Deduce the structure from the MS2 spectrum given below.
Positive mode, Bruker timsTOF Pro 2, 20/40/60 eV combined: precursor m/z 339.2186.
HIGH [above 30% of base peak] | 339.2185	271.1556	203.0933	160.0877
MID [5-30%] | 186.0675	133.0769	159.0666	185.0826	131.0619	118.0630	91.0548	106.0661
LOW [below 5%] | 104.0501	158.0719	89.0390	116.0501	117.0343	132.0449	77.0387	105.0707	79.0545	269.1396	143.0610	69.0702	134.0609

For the [M+H]+ case the neutral comes to 339.2186 - 1.0073 = 338.2113 Da.
Against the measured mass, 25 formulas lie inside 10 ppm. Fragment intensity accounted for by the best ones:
C20H26N4O +2.0 ppm, 98%
C18H31N2O2P -2.9 ppm, 90%
C19H31ClN2O -3.5 ppm, 83%
C19H30O5 +5.9 ppm, 75%
C13H23FN10 +6.5 ppm, 94%
Annotation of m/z 117.0343 as C8H5O+ requires C20H26N4O; C13H23FN10 cannot supply it.
Formula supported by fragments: C20H26N4O, +2.0 ppm, RDBE 10.
Candidate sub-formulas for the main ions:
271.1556 C15H19N4O+, loss of C5H8
203.0933 C10H11N4O+, loss of C10H16
186.0675 C10H8N3O+, loss of C10H19N
185.0826 C10H9N4+, loss of C10H18O
160.0877 C9H10N3+, loss of C11H17NO
The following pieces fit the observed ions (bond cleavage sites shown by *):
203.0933 *N(*)C(=O)c1ccc(-n2cncn2)c(C)c1
186.0675 *C(=O)c1ccc(-n2cncn2)c(C)c1
160.0877 *c1ccc(-n2cncn2)c(C)c1
Identified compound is N,N-dicyclopentyl-3-methyl-4-(1H-1,2,4-triazol-1-yl)benzamide; C20H26N4O; Cc1cc(C(=O)N(C2CCCC2)C2CCCC2)ccc1-n1cncn1
